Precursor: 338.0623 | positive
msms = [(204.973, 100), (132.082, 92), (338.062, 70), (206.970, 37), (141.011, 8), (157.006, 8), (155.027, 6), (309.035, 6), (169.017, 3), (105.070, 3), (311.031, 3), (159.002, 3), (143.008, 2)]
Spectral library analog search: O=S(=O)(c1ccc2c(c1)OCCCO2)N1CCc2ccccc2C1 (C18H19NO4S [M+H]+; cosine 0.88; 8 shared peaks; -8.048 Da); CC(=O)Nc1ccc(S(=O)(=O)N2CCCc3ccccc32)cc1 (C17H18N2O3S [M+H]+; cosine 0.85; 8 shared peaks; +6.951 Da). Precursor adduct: [M+H]+. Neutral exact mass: 337.0539. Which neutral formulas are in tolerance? C16H16ClNO3S (+3.2 ppm), C10H14F2N5O2PS (-7.0 ppm), C17H8F5NO (+7.2 ppm), C11H10F3N3O6 (+8.5 ppm); 95 CHNOPSFCl formulas within 10 ppm. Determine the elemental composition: C16H16ClNO3S. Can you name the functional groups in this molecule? methoxy; sulfonamide; benzene ring; aryl chloride. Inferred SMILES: COc1cc(S(=O)(=O)N2CCc3ccccc3C2)ccc1Cl. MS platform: Bruker timsTOF Pro 2. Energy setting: 20 eV. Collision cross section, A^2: 173.8.
